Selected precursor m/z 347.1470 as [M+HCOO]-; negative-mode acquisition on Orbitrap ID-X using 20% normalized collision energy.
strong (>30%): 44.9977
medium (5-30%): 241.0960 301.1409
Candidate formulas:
C10H23FN2O7 (-0.4 ppm), C14H18N6O2 (-1.1 ppm), C19H20F2O (+1.9 ppm), C11H24F2N2O3S (+4.1 ppm); 13 CHNOPSFCl formulas within 5 ppm
Q: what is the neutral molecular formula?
C14H18N6O2
SMILES:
CCn1nccc1CN(CCO)c1ncnc2onc(C)c12
